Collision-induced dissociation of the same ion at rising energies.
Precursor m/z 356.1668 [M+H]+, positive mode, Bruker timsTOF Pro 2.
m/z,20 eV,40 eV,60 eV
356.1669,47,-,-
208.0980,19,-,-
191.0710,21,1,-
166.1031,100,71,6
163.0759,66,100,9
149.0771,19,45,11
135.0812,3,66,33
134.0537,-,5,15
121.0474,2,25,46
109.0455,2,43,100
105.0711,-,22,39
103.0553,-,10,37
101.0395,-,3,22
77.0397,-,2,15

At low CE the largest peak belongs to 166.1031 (C10H13FN+); by high CE, 109.0455 (C7H6F+) is largest.
1. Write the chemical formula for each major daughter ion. 208.0980 C11H14NO3+, 191.0710 C11H11O3+, 166.1031 C10H13FN+, 163.0759 C10H11O2+, 149.0771 C10H10F+, 134.0537 C9H7F+, 121.0474 C8H6F+, 109.0455 C7H6F+
2. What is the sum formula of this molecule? C21H22FNO3
3. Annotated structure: COc1ccc2c(c1)CC(C(=O)NCC1(c3ccc(F)cc3)CC1)CO2
